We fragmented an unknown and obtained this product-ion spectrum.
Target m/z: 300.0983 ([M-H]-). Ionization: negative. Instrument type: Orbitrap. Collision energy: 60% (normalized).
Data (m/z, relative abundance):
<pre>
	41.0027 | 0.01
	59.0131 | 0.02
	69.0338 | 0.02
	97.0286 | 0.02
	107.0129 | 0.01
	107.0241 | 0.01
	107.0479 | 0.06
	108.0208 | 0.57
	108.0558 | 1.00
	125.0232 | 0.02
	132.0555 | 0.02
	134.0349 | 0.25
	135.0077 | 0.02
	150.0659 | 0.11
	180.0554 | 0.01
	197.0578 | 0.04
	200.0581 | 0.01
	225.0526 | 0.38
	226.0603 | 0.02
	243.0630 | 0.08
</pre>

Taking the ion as [M-H]-, the neutral mass is 300.0983 + 1.0073 = 301.1056 Da.
Tolerance 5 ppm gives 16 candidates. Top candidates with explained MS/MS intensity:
C10H16ClN7O2 +0.6 ppm, 96%
C9H16N7O3P +1.2 ppm, 100%
C13H17F2N3OS -1.5 ppm, 60%
C10H15F4N3O3 +2.1 ppm, 84%
C15H15N3O4 -2.3 ppm, 100%
Tie-break: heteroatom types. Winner C15H15N3O4 (-2.3 ppm, RDBE 10); runner-up C9H16N7O3P needs more element kinds.
Working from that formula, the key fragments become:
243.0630 C12H9N3O3-, loss of C3H5O
225.0526 C12H7N3O2-, loss of C3H7O2
These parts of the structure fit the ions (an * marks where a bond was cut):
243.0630 *Nc1cccnc1Oc1ccc(O*)cc1C(N)=O
225.0526 *Nc1cccnc1Oc1ccc(*)cc1C(N)=O
The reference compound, COc1ccc(Oc2ncccc2NC(C)=O)c(C(N)=O)c1, has the formula C15H15N3O4.
